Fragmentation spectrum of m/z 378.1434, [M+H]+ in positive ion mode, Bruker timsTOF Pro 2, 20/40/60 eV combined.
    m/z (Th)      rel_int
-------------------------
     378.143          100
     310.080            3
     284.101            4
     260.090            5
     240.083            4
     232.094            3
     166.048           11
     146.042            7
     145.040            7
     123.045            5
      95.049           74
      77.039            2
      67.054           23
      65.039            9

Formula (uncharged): C19H18F3N3O2. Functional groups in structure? amide; benzene ring; pyrrolidine; trifluoromethyl; alkyne. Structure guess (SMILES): CC(C)C#CC(=O)N1CCC(c2nc(-c3ccccc3)no2)(C(F)(F)F)C1.
